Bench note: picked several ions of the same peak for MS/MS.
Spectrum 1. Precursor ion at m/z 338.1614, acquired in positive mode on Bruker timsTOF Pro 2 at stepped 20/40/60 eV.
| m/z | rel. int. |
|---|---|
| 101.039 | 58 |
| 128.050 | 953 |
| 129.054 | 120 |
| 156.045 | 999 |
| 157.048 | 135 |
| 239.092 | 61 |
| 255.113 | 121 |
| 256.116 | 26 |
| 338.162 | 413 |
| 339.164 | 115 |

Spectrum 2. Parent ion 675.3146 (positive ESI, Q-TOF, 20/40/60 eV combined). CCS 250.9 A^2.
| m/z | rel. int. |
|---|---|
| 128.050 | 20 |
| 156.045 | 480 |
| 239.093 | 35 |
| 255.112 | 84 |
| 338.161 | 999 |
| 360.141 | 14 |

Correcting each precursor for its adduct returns 337.1541 from 338.1614 as [M+H]+, 337.1537 from 675.3146 as [2M+H]+.
formula	C18H19N5O2
fragments	from the [2M+H]+ precursor, 338.161 C18H20N5O2+; 255.112 C15H15N2O2+; 156.045 C10H6NO+
smiles	COC1CC(c2nncn2C)N(C(=O)c2cncc3ccccc23)C1
